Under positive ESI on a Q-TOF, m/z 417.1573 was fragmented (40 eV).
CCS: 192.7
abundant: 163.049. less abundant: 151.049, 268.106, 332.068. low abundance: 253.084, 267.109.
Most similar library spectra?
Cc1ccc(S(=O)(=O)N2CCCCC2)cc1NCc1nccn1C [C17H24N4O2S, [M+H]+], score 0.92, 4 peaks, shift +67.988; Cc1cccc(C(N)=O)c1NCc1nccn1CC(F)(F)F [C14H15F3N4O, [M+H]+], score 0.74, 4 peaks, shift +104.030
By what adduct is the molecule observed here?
[M+H]+
Which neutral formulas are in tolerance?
C18H23F3N4O2S (+1.5 ppm), C20H30ClFN2S2 (-5.5 ppm), C20H26F2O5S (+7.5 ppm), C17H31Cl2FN2O2S (+7.9 ppm); 172 CHNOPSFCl formulas within 10 ppm
Neutral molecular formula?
C18H23F3N4O2S
Structural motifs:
aniline nitrogen; sulfonamide; benzene ring; piperidine; imidazole; trifluoromethyl
SMILES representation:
Cc1ccc(S(=O)(=O)N2CCCCC2)cc1NCc1nccn1CC(F)(F)F
